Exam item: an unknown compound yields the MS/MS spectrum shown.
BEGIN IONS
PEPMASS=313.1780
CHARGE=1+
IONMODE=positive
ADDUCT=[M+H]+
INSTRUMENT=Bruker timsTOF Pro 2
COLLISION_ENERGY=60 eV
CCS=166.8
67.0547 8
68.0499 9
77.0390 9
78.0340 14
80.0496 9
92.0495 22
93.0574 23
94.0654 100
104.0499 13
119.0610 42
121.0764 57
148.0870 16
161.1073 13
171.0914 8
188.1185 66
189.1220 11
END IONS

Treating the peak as [M+H]+ leaves a neutral of 313.1780 - 1.0073 = 312.1707 Da.
Mass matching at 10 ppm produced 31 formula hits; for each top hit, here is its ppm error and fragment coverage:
C13H21FN6O2 -0.9 ppm, 98%
C14H25N4O2P -2.5 ppm, 96%
C16H20N6O +2.8 ppm, 97%
C15H24N2O5 +7.1 ppm, 92%
C13H24N6OS -8.0 ppm, 96%
Coverage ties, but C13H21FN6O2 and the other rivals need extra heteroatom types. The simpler C16H20N6O is right (+2.8 ppm; RDBE 10).
Here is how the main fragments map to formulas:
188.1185 C11H14N3+, loss of C5H7N3O
148.0870 C8H10N3+, loss of C8H11N3O
121.0764 C7H9N2+, loss of C9H12N4O
119.0610 C7H7N2+, loss of C9H14N4O
93.0574 C6H7N+, loss of C10H14N5O
92.0495 C6H6N+, loss of C10H15N5O
78.0340 C5H4N+, loss of C11H17N5O
Name: N-{1-[1-(2-cyclopropylpyrimidin-4-yl)pyrrolidin-3-yl]-1H-pyrazol-3-yl}acetamide; Formula: C16H20N6O; SMILES: CC(=O)Nc1ccn(C2CCN(c3ccnc(C4CC4)n3)C2)n1
